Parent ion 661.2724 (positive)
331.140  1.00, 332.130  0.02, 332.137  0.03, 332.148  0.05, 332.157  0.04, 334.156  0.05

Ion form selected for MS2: [2M+H]+
Give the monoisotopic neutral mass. 330.1328
Which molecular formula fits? C16H18N4O4
Which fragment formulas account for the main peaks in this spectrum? 331.140 C16H19N4O4+
What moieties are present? carboxylic acid; amide; methoxy; benzene ring; pyrrolidine
Propose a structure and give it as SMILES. C(=O)(O)C1(COC)CCCN1C(=O)c1ccc(-n2cnnc2)cc1
Instrument: Bruker timsTOF Pro 2
Collision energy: 20 eV
